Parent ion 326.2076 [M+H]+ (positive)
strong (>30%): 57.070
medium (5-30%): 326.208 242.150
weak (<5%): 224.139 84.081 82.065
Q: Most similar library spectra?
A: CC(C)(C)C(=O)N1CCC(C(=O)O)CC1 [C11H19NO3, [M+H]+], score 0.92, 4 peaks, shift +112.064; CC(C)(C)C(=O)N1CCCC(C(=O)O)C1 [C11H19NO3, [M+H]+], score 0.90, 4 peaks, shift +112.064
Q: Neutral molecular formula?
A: C16H27N3O4
Q: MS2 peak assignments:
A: 242.150 C11H20N3O3+; 57.070 C4H9+
Q: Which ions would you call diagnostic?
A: 57.070 = butyl cation
Q: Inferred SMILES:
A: COCCN1C(=O)CN(C2CCN(C(=O)C(C)(C)C)CC2)C1=O
Q: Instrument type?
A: Orbitrap ID-X
Q: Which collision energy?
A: 20% (normalized)
